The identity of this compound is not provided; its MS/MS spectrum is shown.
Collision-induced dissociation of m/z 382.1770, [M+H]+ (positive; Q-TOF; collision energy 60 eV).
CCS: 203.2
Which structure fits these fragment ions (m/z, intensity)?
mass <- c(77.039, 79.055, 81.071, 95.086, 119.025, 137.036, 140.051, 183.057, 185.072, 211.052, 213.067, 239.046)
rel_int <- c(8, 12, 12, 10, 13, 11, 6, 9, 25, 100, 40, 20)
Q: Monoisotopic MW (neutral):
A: 381.1689
Q: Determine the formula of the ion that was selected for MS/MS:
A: C21H24N3O4+
Q: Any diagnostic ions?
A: 77.039 = phenyl
Q: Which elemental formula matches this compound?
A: C21H23N3O4
Q: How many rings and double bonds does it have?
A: 12
Q: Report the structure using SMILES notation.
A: NC(=O)c1cccc(Oc2ccc(NC(=O)C3(C4CC4)CCOCC3)cn2)c1
